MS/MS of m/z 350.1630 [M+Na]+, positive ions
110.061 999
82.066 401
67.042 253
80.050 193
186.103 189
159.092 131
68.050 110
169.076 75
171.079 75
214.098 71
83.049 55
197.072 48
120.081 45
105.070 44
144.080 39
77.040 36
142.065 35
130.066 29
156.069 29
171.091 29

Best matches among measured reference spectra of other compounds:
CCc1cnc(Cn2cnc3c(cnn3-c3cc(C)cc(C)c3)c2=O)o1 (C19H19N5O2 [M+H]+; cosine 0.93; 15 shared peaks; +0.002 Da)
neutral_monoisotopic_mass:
327.1747
Formula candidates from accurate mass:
C19H22FN3O (-2.8 ppm), C15H26N3O3P (+7.9 ppm), C9H23F2N9S (-8.4 ppm); 30 CHNOPSFCl formulas within 10 ppm
Best-fit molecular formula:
C19H22FN3O
Give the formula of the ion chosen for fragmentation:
C19H22FN3NaO+
Assign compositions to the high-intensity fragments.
197.072 C12H9N2O+, 186.103 C11H12N3+, 110.061 C6H8NO+, 83.049 C5H7O+, 82.066 C5H8N+, 80.050 C5H6N+, 68.050 C4H6N+, 67.042 C4H5N+
Structure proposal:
C1CCC(NC(=O)N(C)Cc2ccc(C)cn2)c2cc(F)ccc21
Instrument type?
Bruker timsTOF Pro 2
Which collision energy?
60 eV
Collision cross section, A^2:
194.1
